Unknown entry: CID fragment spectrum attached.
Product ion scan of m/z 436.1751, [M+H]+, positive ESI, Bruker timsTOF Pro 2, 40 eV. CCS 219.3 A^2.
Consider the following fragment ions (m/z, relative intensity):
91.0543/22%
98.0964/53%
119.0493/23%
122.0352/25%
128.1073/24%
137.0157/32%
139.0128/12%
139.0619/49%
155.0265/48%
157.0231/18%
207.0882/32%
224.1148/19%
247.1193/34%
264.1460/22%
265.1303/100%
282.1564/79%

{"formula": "C20H26ClN5O4", "rdbe": "10", "groups": "amide, alcohol, urea, benzene ring, morpholine, pyrazole, aryl chloride", "smiles": "c1(NC(=O)NC(CO)c2ccc(Cl)cc2)cnn(CC(=O)N2CC(C)OC(C)C2)c1"}
